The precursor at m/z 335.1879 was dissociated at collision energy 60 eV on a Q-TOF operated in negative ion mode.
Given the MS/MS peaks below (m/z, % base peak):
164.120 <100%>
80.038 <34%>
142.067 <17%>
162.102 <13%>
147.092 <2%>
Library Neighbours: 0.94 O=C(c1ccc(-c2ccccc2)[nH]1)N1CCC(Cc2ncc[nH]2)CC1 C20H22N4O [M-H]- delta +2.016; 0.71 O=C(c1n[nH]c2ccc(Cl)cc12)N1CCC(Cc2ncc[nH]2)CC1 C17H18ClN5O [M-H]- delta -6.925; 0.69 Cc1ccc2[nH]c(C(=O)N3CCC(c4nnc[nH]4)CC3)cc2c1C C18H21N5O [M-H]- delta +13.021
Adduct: [M-H]-
Candidate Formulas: C12H26ClFN8 (-0.4 ppm), C20H24N4O (+0.5 ppm), C16H29FO6 (+1.1 ppm), C14H29ClN4O3 (+7.0 ppm), C16H30ClFN2O2 (-8.4 ppm); 26 CHNOPSFCl formulas within 10 ppm
Formula: C20H24N4O
Fragments: 164.120 C9H14N3-; 142.067 C10H8N-; 80.038 C4H4N2-
Rdbe: 11
Groups: amide; benzene ring; indole; piperidine; imidazole
Smiles: Cc1cccc2c(CC(=O)N3CCC(Cc4ncc[nH]4)CC3)c[nH]c12
Name: 1-{4-[(1H-imidazol-2-yl)methyl]piperidin-1-yl}-2-(7-methyl-1H-indol-3-yl)ethan-1-one
